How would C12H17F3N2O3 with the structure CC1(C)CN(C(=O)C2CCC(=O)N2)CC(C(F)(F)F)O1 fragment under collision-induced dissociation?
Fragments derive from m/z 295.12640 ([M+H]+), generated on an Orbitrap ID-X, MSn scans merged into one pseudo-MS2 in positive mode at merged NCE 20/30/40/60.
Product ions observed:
|M/Z|relative abundance [%]|Annotation|
|---:|---:|---:|
|55.05414|16.6|C4H7+|
|56.04930|15.2|C3H6N+|
|70.06504|6.3|C4H8N+|
|71.07277|9.6|C4H9N+|
|84.04412|100.0|C4H6NO+|
|126.03702|4.6||
|184.09438|66.8|C7H13F3NO+|
|212.08946|2.8|C8H13F3NO2+|
|295.12673|42.2|C12H18F3N2O3+|
